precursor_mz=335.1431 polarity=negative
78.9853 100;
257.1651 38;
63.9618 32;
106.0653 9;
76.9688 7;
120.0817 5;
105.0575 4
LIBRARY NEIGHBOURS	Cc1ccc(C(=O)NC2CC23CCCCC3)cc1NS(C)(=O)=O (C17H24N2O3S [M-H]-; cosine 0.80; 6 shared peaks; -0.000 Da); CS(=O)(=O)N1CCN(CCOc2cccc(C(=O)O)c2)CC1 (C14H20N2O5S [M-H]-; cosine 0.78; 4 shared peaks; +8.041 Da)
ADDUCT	[M-H]-
CANDIDATE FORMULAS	C17H24N2O3S (-1.2 ppm), C7H20ClF3N10 (-2.8 ppm), C12H22ClFN6O2 (+8.0 ppm); 50 CHNOPSFCl formulas within 10 ppm
FORMULA	C17H24N2O3S
FRAGMENTS	257.1651 C16H21N2O-; 106.0653 C7H8N-; 78.9853 CH3O2S-; 76.9688 CHO2S-; 63.9618 O2S-
NAME	N-({bicyclo[2.2.1]heptan-2-yl}methyl)-3-methanesulfonamido-4-methylbenzamide
SMILES	Cc1ccc(C(=O)NCC2CC3CCC2C3)cc1NS(C)(=O)=O
INSTRUMENT	Bruker timsTOF Pro 2
COLLISION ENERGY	60 eV
CCS	188.2
